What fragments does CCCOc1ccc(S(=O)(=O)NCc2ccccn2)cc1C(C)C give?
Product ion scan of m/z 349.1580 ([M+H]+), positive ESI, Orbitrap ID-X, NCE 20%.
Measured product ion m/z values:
MZ, Height, Ion
171.022, 0.259, C6H7N2O2S+
205.134, 0.031, 
241.089, 0.212, C12H17O3S+
331.147, 0.077, C18H23N2O2S+
349.158, 1.000, C18H25N2O3S+
